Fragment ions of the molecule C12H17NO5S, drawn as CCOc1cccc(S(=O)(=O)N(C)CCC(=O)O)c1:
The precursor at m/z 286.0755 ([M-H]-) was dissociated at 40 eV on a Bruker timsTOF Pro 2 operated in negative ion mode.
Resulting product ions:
93.9964;25 109.0305;77 120.0457;30 121.0538;59 122.0613;12 150.0922;18 156.9963;100 214.0552;57
